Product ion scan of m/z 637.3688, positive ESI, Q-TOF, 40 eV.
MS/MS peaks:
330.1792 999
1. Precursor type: [2M+Na]+
2. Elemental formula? C16H25N3O3
